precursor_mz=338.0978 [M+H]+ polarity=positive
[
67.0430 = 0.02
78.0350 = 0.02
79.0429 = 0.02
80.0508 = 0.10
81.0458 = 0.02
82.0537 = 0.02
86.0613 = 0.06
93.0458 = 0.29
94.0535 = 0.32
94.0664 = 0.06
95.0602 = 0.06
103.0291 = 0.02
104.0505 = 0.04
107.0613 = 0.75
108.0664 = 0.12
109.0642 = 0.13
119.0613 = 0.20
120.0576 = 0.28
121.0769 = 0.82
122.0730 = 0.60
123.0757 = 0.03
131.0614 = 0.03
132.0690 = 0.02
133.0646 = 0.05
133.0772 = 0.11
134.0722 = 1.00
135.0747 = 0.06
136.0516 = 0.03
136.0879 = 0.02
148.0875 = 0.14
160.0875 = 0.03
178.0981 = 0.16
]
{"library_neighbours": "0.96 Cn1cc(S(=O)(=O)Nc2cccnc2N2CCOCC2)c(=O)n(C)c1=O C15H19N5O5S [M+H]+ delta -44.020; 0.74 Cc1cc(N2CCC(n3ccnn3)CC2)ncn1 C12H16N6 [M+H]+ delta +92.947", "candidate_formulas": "C15H16FN3O3S (+2.6 ppm), C10H17ClFN7OS (+5.2 ppm), C15H19ClF3NS (+7.8 ppm); 85 CHNOPSFCl formulas within 10 ppm", "formula": "C15H16FN3O3S", "fragments": "86.0613 C4H8NO+", "smiles": "O=S(=O)(Nc1cccnc1N1CCOCC1)c1cccc(F)c1", "instrument": "Bruker timsTOF Pro 2", "collision_energy": "60 eV", "ccs": "172.4"}
